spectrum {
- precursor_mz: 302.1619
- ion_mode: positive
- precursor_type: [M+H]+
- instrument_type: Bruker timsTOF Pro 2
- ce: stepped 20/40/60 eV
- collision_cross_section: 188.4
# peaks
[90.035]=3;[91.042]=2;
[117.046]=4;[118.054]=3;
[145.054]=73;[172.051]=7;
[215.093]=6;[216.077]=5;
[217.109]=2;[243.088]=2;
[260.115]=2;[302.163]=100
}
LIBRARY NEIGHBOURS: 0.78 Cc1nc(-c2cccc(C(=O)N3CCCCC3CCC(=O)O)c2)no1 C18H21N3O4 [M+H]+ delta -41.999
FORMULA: C15H19N5O2
FRAGMENTS: 215.093 C11H11N4O+; 172.051 C9H6N3O+
SMILES: CC(C)NC(=O)CN(C)C(=O)c1ccc(-n2cncn2)cc1
NAME: 2-{N-methyl-1-[4-(1H-1,2,4-triazol-1-yl)phenyl]formamido}-N-(propan-2-yl)acetamide
